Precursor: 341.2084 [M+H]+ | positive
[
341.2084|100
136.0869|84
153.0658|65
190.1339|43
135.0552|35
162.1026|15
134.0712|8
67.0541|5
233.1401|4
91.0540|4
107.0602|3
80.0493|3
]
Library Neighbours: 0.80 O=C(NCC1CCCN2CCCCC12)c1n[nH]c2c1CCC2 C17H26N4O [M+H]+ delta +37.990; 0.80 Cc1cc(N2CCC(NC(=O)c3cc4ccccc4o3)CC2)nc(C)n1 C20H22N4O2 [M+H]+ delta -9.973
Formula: C18H24N6O
Smiles: CCc1cc(N2CCC(NC(=O)c3cc4n(n3)CCC4)CC2)ncn1
Instrument: Orbitrap ID-X
Collision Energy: NCE 20/45/60 merged
